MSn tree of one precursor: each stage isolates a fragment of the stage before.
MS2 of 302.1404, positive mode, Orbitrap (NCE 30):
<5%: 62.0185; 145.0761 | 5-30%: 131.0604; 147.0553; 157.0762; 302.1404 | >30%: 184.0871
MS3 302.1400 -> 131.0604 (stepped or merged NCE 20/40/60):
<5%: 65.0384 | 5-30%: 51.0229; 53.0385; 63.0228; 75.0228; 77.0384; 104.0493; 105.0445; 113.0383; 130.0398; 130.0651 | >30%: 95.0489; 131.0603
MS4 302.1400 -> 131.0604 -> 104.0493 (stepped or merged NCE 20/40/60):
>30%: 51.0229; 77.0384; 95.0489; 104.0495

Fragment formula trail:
C18H16N5+ -(C10H9N3)-> C8H7N2+ -(CHN)-> C7H6N+
1. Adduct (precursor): [M+H]+
2. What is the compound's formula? C18H15N5
3. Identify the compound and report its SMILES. c1ccc2ncc(N3CC(n4cnc5ccccc54)C3)nc2c1
